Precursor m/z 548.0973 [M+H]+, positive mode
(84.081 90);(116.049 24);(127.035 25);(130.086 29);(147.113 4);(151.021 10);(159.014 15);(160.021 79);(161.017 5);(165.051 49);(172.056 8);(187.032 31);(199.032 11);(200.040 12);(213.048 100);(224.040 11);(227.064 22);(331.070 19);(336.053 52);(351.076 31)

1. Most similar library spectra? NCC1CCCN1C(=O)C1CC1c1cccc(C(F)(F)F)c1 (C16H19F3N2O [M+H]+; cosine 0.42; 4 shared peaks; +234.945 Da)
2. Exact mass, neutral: 547.0891
3. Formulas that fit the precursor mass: C27H21F4NO3S2 (+0.2 ppm), C23H20F2N5O5PS (+1.7 ppm), C18H23Cl2N9O5S (-3.6 ppm); 331 CHNOPSFCl formulas within 5 ppm
4. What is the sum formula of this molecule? C23H20F2N5O5PS
5. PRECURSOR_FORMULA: C23H21F2N5O5PS+
6. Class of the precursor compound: Benzenoids > Benzene and substituted derivatives > Phenylpropanes
7. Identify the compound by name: Fosravuconazole
8. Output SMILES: CC(c1nc(-c2ccc(C#N)cc2)cs1)C(Cn1cncn1)(OCOP(=O)(O)O)c1ccc(F)cc1F
9. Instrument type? Orbitrap ID-X
10. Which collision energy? NCE 60%
